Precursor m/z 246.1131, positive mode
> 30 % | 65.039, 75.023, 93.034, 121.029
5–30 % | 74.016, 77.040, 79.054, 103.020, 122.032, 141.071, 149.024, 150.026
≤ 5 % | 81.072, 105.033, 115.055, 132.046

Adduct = [M+H]+
Candidate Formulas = C7H15N7OS (-0.2 ppm), C6H17ClFN5O2 (+1.4 ppm), C14H15NO3 (+2.6 ppm), C8H16N5O2P (+6.8 ppm), C9H15F4NO2 (+7.9 ppm); 12 CHNOPSFCl formulas within 10 ppm
Formula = C14H15NO3
Groups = carboxylic acid, amide, benzene ring
Smiles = C1CN(C(=O)c2cccc(C(=O)O)c2)CCC1=C
Instrument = Bruker timsTOF Pro 2
Collision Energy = 60 eV
Ccs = 157.3
